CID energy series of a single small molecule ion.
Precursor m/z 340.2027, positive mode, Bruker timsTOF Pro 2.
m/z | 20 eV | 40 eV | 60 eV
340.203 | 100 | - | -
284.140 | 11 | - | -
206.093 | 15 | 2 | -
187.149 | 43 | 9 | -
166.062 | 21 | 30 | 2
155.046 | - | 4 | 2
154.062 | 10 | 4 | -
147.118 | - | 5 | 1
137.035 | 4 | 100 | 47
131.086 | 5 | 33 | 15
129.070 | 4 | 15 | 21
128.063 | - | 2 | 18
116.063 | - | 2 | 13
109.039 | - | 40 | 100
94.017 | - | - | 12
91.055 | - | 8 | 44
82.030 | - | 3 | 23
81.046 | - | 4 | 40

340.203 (C20H26N3O2+) is most intense at low collision energy but is overtaken by 109.039 (C5H5N2O+) at high collision energy.
ADDUCT: [M+H]+
FRAGMENTS: 284.140 C16H18N3O2+, 206.093 C10H12N3O2+, 187.149 C14H19+, 166.062 C7H8N3O2+, 154.062 C6H8N3O2+, 137.035 C6H5N2O2+, 131.086 C10H11+, 129.070 C10H9+
FORMULA: C20H25N3O2
SMILES: COc1ccc(C(=O)N2CCCC2c2ccc(C(C)(C)C)cc2)nn1
NAME: 3-[2-(4-tert-butylphenyl)pyrrolidine-1-carbonyl]-6-methoxypyridazine
